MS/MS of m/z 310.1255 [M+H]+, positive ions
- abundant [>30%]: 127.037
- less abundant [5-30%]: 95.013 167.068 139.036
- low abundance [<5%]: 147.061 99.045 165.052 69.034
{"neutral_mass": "309.1176", "candidate_formulas": "C16H17F2NO3 (+1.9 ppm), C13H22Cl2FN3 (+2.4 ppm), C14H14F3N5 (-6.2 ppm), C15H19NO6 (-9.7 ppm); 34 CHNOPSFCl formulas within 10 ppm", "formula": "C16H17F2NO3", "fragments": "167.068 C10H9F2+, 139.036 C8H5F2+, 127.037 C7H5F2+", "smiles": "COC(=O)C1(C(=O)NCC2(c3c(F)cccc3F)CC2)CC1", "instrument": "Bruker timsTOF Pro 2", "collision_energy": "40 eV", "ccs": "165.9"}
